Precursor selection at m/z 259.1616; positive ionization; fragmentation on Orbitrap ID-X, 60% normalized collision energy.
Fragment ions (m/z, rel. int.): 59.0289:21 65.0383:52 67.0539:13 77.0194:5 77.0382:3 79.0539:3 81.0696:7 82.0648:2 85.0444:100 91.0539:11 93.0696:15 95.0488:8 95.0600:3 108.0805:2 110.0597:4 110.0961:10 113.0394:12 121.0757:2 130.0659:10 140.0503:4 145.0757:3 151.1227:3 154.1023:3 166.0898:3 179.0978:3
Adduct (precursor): [M+H]+. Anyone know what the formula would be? C13H20F2N2O. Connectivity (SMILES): CC(F)(F)C1(C(=O)N2CC3CCCC3(N)C2)CC1.
